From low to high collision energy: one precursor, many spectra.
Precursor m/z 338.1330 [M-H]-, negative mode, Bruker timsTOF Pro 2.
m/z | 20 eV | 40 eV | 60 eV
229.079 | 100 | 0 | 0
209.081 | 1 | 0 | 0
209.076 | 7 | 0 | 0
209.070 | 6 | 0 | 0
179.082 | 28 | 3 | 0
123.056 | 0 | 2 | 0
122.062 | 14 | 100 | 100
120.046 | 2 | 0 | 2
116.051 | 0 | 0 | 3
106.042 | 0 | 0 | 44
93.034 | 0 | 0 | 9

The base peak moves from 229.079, C10H11F2N2O2-, at the lowest energy to 122.062, C7H8NO-, at the highest.
1. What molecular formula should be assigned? C16H19F2N3O3
2. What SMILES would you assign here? Cc1noc(C)c1CN(C)C(=O)NCc1cccc(OC(F)F)c1
